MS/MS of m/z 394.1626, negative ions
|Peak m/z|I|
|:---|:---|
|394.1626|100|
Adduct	[M+Cl]-
Formula	C16H24F3N5O
Rdbe	6
Instrument	Orbitrap ID-X
Collision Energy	stepped or merged NCE 15/20/60
